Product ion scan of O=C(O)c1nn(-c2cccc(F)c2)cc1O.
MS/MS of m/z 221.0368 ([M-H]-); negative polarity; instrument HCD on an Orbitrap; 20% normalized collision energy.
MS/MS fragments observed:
150.0352:100 221.0357:27 110.0405:14 177.0460:9 95.0297:5
